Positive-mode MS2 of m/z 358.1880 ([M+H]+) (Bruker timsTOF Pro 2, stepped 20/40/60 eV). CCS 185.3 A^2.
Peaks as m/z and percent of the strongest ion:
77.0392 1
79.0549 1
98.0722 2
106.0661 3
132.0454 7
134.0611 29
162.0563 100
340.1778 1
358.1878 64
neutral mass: 357.1801
formula: C18H23N5O3
rdbe: 10
groups: lactam, alcohol, tertiary amine, benzene ring, piperidine
smiles: C1CN(Cc2ccc3c(c2)NC(=O)CO3)CC(O)(Cc2nncn2C)C1
